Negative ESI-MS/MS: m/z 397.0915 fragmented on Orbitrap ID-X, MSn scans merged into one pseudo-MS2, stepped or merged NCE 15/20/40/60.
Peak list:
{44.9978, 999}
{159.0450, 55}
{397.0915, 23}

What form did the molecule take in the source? [M+HCOO]-. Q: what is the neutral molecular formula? C20H16O6. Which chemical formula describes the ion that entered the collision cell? C21H17O8-. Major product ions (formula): 159.0450 C10H7O2-; 44.9978 CHO2-. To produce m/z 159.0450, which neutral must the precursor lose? C11H10O6. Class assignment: Benzenoids / Naphthalenes. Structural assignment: OC1C=CC(O)C23OC12C(O)C=CC31Oc2cccc3cccc(c23)O1.
